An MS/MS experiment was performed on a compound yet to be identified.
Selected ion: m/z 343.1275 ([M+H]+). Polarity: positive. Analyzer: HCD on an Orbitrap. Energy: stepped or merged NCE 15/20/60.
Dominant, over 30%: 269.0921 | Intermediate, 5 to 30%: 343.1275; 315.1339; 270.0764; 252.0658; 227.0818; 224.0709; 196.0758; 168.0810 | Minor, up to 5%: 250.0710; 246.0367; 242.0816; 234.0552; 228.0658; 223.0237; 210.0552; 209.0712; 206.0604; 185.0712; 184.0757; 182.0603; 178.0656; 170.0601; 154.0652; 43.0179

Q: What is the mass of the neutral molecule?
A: 342.1216
Q: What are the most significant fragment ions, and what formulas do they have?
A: 269.0921 C15H13N2O3+; 252.0658 C15H10NO3+; 224.0709 C14H10NO2+
Q: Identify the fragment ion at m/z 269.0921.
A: C15H13N2O3+
Q: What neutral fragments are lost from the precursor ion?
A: C3H6O2 (C3H6O2 (methyl acetate or propionic acid)) to 269.0921
Q: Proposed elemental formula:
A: C18H18N2O5
Q: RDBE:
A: 11
Q: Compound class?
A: Indoles and derivatives
Q: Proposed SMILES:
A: CCOC(=O)C1=C(N)OC(C)=C(C(C)=O)C12C(=O)Nc1ccccc12
Q: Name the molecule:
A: ethyl 5'-acetyl-2'-amino-6'-methyl-2-oxo-1,2-dihydrospiro[indole-3,4'-pyran]-3'-carboxylate
